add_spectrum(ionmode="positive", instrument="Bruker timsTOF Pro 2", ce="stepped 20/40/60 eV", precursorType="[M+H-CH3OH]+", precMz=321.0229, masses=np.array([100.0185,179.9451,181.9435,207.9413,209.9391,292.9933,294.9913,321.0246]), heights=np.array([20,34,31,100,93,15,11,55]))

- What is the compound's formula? C15H17BrN2O3
- Assigned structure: COCCC1COCCN1C(=O)c1cccc(C#N)c1Br
